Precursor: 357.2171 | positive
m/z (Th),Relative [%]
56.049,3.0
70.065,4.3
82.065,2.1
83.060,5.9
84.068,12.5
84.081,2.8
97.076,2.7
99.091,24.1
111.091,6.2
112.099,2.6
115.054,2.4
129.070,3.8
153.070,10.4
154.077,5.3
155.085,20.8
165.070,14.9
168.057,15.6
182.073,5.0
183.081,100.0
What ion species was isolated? [M+H]+
What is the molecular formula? C21H28N2O3
Chemical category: Benzene and substituted derivatives / Diphenylethers
Proposed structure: OCCOCCN1CCN(Cc2cccc(Oc3ccccc3)c2)CC1
MS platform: Orbitrap ID-X
CE: NCE 60%
